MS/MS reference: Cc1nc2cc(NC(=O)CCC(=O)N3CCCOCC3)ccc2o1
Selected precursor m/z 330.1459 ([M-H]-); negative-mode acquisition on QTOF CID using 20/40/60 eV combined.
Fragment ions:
{"m_z": [229.0624, 330.1461, 201.0673, 147.0566, 104.0379, 173.0355, 199.0512, 183.0560],
 "ab": [1000, 920, 505, 284, 62, 55, 33, 23],
 "assignment": ["C12H9N2O3-", "C17H20N3O4-", "C11H9N2O2-", "C8H7N2O-", "C6H4N2-", "C9H5N2O2-", "C11H7N2O2-", "C11H7N2O-"]}
CCS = 182.4
